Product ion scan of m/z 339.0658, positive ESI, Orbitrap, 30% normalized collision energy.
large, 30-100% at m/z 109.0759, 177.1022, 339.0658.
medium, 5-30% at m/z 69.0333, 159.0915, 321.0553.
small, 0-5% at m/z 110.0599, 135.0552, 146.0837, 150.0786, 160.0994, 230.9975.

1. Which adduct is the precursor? [M+H]+
2. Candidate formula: C16H16Cl2N2O2
3. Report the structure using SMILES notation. Cc1ccc(NC(=O)CCCOc2ccc(Cl)cc2Cl)nc1
